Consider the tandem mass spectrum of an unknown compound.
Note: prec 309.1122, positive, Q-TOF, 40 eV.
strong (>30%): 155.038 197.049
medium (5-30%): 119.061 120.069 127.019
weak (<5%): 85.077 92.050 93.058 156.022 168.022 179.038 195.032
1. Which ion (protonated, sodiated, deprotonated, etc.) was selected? [M+H]+
2. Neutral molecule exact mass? 308.1040
3. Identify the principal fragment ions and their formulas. 197.049 C9H10ClN2O+, 156.022 C7H7ClNO+, 155.038 C7H8ClN2+
4. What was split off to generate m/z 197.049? C5H8N2O
5. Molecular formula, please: C14H17ClN4O2
6. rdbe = 8
7. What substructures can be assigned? amide; aniline nitrogen; benzene ring; aryl chloride
8. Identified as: N-(4-chloro-3-{[(3-propyl-1,2,4-oxadiazol-5-yl)methyl]amino}phenyl)acetamide
9. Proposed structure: CCCc1noc(CNc2cc(NC(C)=O)ccc2Cl)n1
